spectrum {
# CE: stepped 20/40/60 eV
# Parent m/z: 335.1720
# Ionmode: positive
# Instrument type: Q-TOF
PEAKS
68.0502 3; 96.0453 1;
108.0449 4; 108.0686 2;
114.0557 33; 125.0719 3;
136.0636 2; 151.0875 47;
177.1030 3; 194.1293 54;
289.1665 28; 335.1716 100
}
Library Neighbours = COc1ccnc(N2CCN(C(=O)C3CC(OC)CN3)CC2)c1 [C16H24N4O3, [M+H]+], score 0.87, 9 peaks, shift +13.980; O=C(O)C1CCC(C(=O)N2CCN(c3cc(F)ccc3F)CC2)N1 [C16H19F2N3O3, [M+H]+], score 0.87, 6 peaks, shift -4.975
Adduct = [M+H]+
Candidate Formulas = C16H22N4O4 (+1.9 ppm), C14H24F2N4OS (+2.5 ppm), C18H29Cl2F (+5.1 ppm), C16H25ClF2N2O (+7.1 ppm), C11H20F2N8O2 (-9.0 ppm); 34 CHNOPSFCl formulas within 10 ppm
Formula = C16H22N4O4
Fragments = 289.1665 C15H21N4O2+; 194.1293 C10H16N3O+; 151.0875 C8H11N2O+; 114.0557 C5H8NO2+; 108.0449 C6H6NO+
Neutral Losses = CH2O2 (formic acid (or H2O + CO)) to 289.1665
Groups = carboxylic acid; amide; methoxy; secondary amine; pyridine; piperazine; pyrrolidine
Smiles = COc1ccnc(N2CCN(C(=O)C3CCC(C(=O)O)N3)CC2)c1
